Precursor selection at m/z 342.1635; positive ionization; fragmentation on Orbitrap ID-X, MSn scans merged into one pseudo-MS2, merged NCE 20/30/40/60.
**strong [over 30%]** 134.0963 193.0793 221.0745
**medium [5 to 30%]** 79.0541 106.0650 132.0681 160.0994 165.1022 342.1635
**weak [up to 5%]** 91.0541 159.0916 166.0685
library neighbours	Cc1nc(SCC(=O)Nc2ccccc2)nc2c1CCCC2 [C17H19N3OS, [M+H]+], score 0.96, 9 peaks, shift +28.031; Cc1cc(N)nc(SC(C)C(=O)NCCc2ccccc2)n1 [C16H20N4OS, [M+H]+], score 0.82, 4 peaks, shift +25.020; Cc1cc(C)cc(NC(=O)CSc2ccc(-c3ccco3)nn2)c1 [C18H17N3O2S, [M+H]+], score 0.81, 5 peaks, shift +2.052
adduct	[M+H]+
formula	C19H23N3OS
smiles	Cc1ccc(C)c(NC(=O)CSc2nc(C)c3c(n2)CCCC3)c1
name	N-(2,5-dimethylphenyl)-2-[(4-methyl-5,6,7,8-tetrahydroquinazolin-2-yl)sulfanyl]acetamide
